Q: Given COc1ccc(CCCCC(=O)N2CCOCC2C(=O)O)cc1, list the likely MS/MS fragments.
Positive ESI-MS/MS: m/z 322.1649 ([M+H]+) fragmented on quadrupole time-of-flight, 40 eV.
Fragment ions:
147.081 999 C10H11O+
86.061 456 C4H8NO+
132.065 244 C5H10NO3+
121.066 177 C8H9O+
91.055 156 C7H7+
117.071 55 C9H9+
119.087 35 C9H11+
